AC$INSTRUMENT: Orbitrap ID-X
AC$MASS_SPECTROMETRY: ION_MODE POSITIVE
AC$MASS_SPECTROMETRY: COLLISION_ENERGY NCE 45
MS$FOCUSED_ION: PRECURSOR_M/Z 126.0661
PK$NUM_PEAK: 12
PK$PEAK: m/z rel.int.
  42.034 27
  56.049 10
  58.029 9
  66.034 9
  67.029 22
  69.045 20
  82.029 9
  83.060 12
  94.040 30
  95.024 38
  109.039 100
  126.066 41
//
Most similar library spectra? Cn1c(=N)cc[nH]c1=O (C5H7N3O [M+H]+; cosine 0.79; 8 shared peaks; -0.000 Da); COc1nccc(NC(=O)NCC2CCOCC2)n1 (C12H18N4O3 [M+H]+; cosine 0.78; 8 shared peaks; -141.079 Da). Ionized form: [M+H]+. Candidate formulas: C5H7N3O (-0.7 ppm). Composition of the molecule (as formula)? C5H7N3O. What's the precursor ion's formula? C5H8N3O+. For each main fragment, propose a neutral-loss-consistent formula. 109.039 C5H5N2O+, 95.024 C4H3N2O+, 94.040 C4H4N3+. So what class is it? Diazines / Pyrimidines and pyrimidine derivatives. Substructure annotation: methoxy; pyrimidine. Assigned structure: COc1nccc(N)n1. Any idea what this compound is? 2-methoxypyrimidin-4-amine.
